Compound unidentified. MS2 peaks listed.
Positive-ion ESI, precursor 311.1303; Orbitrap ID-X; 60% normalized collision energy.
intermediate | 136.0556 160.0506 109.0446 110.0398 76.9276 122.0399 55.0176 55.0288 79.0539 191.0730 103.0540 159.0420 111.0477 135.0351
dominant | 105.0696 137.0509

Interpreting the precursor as [M+H]+ gives M = 311.1303 - 1.0073, i.e. 310.1230 Da.
Neutral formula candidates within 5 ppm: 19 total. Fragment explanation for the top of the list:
C17H15FN4O +0.1 ppm, 95%
C14H16F2N4O2 -3.6 ppm, 95%
C12H15F5N4 +4.3 ppm, 81%
Both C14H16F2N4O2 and C17H15FN4O rationalize the MS/MS pattern to the same extent, and the correct formula is C17H15FN4O (+0.1 ppm, RDBE 12).
Can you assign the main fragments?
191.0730 C9H8FN4+, loss of C8H8O
110.0398 C6H5FN+, loss of C11H11N3O
109.0446 C7H6F+, loss of C10H10N4O; fluorobenzyl
105.0696 C8H9+, loss of C9H7FN4O
79.0539 C6H7+, loss of C11H9FN4O
Substructure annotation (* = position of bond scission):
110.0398 *Nc1ccccc1F
105.0696 *Cc1ccc(C)cc1
Structure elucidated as Cc1ccc(Cc2n[nH]c(Nc3ccccc3F)nc2=O)cc1; its formula is C17H15FN4O.
